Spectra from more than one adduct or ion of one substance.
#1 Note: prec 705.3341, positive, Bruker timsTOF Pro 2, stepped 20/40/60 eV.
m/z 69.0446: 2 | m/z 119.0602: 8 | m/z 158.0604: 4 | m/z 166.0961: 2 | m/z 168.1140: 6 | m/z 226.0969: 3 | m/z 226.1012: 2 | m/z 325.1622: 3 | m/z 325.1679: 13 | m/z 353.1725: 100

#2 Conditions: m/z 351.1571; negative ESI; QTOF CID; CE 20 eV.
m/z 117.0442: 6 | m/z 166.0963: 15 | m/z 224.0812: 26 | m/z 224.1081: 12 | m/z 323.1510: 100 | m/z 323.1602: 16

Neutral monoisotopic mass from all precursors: 352.1634 from 705.3341 as [2M+H]+, 352.1644 from 351.1571 as [M-H]-.
Question: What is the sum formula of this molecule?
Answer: C18H20N6O2
Question: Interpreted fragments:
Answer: from the [2M+H]+ precursor, 353.1725 C18H21N6O2+, 226.0969 C13H12N3O+, 168.1140 C8H14N3O+, 119.0602 C7H7N2+
Question: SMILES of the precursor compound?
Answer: COC1CC(c2ncc[nH]2)N(C(=O)c2cn(-c3ccccc3C)nn2)C1
